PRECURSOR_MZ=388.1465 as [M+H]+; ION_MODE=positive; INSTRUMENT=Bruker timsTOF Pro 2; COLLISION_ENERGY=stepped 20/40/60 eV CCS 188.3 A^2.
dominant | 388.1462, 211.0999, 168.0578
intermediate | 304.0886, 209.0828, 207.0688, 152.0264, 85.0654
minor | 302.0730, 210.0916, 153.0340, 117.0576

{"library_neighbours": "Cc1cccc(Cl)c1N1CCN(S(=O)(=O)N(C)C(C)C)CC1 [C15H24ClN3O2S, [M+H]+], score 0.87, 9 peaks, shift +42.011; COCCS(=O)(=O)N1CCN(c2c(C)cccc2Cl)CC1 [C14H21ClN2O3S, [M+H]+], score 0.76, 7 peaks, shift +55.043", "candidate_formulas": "C15H20ClF2N7O (+1.6 ppm), C17H26ClN3O3S (+2.3 ppm), C14H25F3N3O2PS (+9.1 ppm); 111 CHNOPSFCl formulas within 10 ppm", "formula": "C17H26ClN3O3S", "rdbe": "6", "smiles": "Cc1cccc(Cl)c1N1CCN(S(=O)(=O)N(C)C2CCOCC2)CC1"}
